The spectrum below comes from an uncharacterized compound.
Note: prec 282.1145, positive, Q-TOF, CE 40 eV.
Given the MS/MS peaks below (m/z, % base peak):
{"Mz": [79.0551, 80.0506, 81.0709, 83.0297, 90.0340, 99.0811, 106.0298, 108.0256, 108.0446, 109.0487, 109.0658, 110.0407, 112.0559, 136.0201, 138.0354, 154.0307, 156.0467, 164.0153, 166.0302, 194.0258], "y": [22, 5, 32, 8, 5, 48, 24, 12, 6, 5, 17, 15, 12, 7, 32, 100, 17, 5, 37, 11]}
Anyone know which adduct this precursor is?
[M+H]+
Neutral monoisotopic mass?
281.1063
Note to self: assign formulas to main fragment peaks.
166.0302 C8H5FNO2+, 154.0307 C7H5FNO2+, 138.0354 C7H5FNO+, 99.0811 C6H11O+, 81.0709 C6H9+
Which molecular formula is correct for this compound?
C14H16FNO4
Functional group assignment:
carboxylic acid; amide; benzene ring; aryl fluoride
Putative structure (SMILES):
CC1CC(C)C(C(=O)Nc2cc(C(=O)O)ccc2F)O1
Identified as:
3-(3,5-dimethyloxolane-2-amido)-4-fluorobenzoic acid
